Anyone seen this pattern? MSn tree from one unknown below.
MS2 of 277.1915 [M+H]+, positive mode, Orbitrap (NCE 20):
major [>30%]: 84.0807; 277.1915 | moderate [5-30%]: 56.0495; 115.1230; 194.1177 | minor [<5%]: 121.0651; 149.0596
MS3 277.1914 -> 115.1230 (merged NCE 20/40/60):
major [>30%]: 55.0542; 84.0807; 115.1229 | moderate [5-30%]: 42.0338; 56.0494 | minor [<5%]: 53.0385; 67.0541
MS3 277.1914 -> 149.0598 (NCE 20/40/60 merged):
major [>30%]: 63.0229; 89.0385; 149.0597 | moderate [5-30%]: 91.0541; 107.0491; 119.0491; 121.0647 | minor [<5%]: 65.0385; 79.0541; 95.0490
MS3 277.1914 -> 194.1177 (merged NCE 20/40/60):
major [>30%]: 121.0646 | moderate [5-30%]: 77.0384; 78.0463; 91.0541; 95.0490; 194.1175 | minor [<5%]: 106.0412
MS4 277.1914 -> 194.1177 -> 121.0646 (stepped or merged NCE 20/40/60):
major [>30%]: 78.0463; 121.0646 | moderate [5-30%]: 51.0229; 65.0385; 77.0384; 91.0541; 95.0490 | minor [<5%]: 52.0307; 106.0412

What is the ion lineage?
C16H25N2O2+ -(C10H10O2)-> C6H15N2+
C16H25N2O2+ -(C7H16N2)-> C9H9O2+
C16H25N2O2+ -(C5H9N)-> C11H16NO2+ -(C3H7NO)-> C8H9O+
{"formula": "C16H24N2O2", "smiles": "COc1ccc(CCC(=O)N(C)C2CCNCC2)cc1"}
